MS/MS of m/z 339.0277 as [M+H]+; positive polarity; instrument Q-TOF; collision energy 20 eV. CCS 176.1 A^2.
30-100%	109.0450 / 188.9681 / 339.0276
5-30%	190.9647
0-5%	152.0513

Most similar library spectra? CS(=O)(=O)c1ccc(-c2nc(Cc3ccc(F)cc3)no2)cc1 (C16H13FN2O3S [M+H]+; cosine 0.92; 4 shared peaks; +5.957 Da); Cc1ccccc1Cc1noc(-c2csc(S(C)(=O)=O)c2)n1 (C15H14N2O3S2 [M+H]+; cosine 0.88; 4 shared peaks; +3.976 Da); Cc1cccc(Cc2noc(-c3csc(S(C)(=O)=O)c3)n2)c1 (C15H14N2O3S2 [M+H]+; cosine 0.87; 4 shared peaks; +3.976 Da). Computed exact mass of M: 338.0195. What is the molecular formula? C14H11FN2O3S2. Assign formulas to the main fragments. 109.0450 C7H6F+. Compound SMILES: CS(=O)(=O)c1cc(-c2nc(Cc3ccccc3F)no2)cs1.
